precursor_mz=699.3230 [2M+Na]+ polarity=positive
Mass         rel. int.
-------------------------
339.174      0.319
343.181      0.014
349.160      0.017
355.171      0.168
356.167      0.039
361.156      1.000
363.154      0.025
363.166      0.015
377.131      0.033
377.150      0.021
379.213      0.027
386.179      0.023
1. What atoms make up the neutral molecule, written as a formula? C17H26N2O3S
2. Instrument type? Bruker timsTOF Pro 2
3. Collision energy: 20 eV
4. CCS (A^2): 248.8
